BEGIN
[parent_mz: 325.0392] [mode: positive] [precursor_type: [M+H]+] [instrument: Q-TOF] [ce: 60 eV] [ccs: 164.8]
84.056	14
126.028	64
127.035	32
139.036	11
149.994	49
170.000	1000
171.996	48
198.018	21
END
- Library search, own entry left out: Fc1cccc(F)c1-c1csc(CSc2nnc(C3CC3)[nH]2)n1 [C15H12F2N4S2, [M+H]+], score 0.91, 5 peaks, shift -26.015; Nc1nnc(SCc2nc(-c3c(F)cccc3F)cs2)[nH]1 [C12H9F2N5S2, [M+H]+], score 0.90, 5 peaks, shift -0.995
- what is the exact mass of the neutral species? 324.0315
- What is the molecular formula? C13H10F2N4S2
- What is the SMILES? Cn1cnnc1SCc1nc(-c2c(F)cccc2F)cs1
